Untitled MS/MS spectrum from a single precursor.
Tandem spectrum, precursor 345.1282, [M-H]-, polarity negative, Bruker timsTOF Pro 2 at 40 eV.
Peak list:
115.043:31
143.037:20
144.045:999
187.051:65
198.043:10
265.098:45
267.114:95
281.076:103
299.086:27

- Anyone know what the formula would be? C18H22N2O3S
- Annotation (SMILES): S(=O)(CC)C1CCCCC1NC(=O)c1cc2ccccc2c(=O)[nH]1
